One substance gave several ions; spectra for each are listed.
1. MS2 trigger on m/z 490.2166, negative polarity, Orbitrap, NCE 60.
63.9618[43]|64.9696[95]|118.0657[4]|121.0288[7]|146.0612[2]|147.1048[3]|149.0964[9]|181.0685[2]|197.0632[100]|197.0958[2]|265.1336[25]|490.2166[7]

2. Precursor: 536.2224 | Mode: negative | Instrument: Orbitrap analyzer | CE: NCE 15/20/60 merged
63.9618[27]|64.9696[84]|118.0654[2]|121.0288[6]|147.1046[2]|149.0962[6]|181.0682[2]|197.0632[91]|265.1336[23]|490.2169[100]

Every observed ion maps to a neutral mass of 491.2239 from 490.2166 as [M-H]-; 491.2242 from 536.2224 as [M+HCOO]-.
FORMULA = C28H33N3O3S
FRAGMENTS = from the [M-H]- precursor, 265.1336 C17H17N2O-, 197.0632 C10H13O2S-, 118.0657 C8H8N-, 64.9696 HO2S-, 63.9618 O2S-
SMILES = CC(C)(C)c1ccc(S(=O)(=O)NCc2ccc(C(=O)N3CCN(c4ccccc4)CC3)cc2)cc1
